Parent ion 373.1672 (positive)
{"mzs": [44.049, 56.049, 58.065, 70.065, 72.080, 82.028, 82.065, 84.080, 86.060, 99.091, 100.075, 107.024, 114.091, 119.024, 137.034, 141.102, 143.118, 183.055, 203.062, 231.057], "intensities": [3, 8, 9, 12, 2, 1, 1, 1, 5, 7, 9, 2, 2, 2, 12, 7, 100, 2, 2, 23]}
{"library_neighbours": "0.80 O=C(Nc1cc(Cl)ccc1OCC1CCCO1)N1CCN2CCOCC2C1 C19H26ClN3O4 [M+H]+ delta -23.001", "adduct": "[M+H]+", "neutral_mass": "372.1598", "candidate_formulas": "C19H21FN4O3 (+0.4 ppm), C16H25ClF4N2O (+2.1 ppm), C11H28N6O4S2 (-3.8 ppm), C17H26FN2O4P (-4.0 ppm), C22H28OS2 (+4.7 ppm); 40 CHNOPSFCl formulas within 5 ppm", "formula": "C19H21FN4O3", "fragments": "231.057 C12H8FN2O2+, 143.118 C7H15N2O+, 137.034 C6H5N2O2+, 70.065 C4H8N+, 58.065 C3H8N+", "smiles": "O=C(Nc1ccc(Oc2ccc(F)cc2)nc1)N1CCN2CCOCC2C1", "name": "N-[6-(4-fluorophenoxy)pyridin-3-yl]-octahydropyrazino[2,1-c][1,4]oxazine-8-carboxamide", "instrument": "Orbitrap ID-X", "collision_energy": "NCE 60"}
